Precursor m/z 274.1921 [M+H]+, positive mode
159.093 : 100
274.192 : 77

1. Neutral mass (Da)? 273.1841
2. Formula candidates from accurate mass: C13H24FN3O2 (-1.6 ppm), C16H23N3O (+2.6 ppm), C11H23F4N3 (+7.4 ppm), C13H27N3OS (-9.7 ppm); 7 CHNOPSFCl formulas within 10 ppm
3. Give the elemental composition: C16H23N3O
4. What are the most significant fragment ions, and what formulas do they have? 159.093 C10H11N2+
5. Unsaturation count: 7
6. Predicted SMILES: CC1CN(CCCc2nc3ccccc3[nH]2)CC(C)O1
7. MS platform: Bruker timsTOF Pro 2
8. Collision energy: 20 eV
9. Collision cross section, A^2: 165.5
